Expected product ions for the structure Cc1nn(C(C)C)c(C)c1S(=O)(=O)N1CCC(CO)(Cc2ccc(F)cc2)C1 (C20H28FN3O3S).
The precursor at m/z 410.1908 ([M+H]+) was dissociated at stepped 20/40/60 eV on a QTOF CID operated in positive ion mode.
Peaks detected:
<mz>97.077 109.046 159.023 192.119 201.070 210.129 368.144 410.191</mz>
<int>3 17 30 16 8 8 6 100</int>
CCS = 190.8
